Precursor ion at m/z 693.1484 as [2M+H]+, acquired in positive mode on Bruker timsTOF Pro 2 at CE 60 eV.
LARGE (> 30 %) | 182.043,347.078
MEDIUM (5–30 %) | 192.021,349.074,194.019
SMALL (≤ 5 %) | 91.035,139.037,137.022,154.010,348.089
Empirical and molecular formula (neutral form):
C15H14ClF3N2O2
Assign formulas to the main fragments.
192.021 C10H7ClNO+, 182.043 C6H7F3NO2+
Identify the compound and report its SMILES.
Cc1[nH]c2ccc(Cl)cc2c1C(=O)N1CCC(O)(C(F)(F)F)C1
